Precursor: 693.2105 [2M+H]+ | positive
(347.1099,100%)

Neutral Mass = 346.1021
Formula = C14H22N2O4S2
Instrument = Bruker timsTOF Pro 2
Collision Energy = 40 eV
Ccs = 259.9
